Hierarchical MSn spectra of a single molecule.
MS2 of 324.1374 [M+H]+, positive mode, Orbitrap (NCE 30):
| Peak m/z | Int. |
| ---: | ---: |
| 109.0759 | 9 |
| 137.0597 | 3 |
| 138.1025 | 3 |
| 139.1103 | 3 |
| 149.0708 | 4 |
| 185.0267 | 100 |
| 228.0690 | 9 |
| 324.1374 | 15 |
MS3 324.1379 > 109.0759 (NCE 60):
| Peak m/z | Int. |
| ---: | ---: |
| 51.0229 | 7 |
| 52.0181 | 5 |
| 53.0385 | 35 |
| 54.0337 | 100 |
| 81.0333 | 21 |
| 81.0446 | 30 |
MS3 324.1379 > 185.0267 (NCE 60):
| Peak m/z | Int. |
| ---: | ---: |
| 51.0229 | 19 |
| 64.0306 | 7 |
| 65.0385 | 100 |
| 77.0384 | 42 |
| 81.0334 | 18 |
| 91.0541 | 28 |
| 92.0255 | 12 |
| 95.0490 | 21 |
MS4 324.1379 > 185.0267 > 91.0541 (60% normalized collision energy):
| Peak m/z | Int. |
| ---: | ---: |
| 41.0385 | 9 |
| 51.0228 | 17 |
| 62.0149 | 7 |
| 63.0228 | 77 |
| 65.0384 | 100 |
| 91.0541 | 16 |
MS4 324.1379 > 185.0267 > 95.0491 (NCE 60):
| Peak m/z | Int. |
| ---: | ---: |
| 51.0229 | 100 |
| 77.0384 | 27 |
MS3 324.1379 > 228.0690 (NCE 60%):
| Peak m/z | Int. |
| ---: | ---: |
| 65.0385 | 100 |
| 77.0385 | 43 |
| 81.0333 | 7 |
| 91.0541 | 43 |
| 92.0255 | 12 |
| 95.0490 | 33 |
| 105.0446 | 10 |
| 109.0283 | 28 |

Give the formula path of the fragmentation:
C15H22N3O3S+ -(C9H13NO3S)-> C6H9N2+
C15H22N3O3S+ -(C7H13N3)-> C8H9O3S+ -(CH2O3S)-> C7H7+
C15H22N3O3S+ -(C7H13N3)-> C8H9O3S+ -(C2H2O2S)-> C6H7O+
C15H22N3O3S+ -(C5H8N2)-> C10H14NO3S+
Candidate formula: C15H21N3O3S. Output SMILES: CCOc1ccc(S(=O)(=O)N(C)Cc2cnn(CC)c2)cc1.
